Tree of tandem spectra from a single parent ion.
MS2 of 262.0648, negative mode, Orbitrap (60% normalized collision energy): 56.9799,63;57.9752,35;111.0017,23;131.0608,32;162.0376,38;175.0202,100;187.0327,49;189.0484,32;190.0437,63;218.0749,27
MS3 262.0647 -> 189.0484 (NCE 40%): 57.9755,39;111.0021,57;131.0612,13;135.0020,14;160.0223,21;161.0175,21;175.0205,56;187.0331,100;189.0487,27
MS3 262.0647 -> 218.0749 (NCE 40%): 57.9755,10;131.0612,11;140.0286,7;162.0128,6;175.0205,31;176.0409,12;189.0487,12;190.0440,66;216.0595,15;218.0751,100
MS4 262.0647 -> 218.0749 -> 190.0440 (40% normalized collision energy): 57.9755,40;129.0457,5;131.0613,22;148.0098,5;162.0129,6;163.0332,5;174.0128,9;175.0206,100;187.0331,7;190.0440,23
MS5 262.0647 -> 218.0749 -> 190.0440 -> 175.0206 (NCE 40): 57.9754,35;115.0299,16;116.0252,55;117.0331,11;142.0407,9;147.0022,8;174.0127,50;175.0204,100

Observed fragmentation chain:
C12H12N3O2S- -(C2H3NO2)-> C10H9N2S-
C12H12N3O2S- -(CO2)-> C11H12N3S- -(C2H4)-> C9H8N3S- -(CH3)-> C8H5N3S-
ADDUCT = [M-H]-
FORMULA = C12H13N3O2S
SMILES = O=C(O)CNc1ncnc2sc3c(c12)CCCC3
